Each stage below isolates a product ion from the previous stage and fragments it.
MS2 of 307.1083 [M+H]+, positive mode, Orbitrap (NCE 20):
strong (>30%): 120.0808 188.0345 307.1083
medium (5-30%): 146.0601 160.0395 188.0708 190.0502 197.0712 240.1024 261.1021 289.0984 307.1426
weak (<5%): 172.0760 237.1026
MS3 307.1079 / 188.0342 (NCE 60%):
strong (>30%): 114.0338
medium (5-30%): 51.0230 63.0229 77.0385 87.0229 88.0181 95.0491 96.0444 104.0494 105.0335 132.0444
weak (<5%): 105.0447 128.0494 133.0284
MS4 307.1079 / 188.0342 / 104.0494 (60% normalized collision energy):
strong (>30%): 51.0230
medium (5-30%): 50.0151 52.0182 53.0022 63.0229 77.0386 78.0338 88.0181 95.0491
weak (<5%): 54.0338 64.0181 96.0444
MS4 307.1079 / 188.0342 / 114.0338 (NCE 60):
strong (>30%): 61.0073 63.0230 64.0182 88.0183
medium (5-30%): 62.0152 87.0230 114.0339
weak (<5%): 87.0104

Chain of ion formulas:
C18H15N2O3+, minus C8H9N gives C10H6NO3+, minus C3O3 gives C7H6N+
C18H15N2O3+, minus C8H9N gives C10H6NO3+, minus C2H2O3 gives C8H4N+
- Top-ranked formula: C18H14N2O3
- Best-matching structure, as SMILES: N#CC(=Cc1ccc(O)c(O)c1)C(=O)N1CCc2ccccc21
- What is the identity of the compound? Tyrphostin AG 528
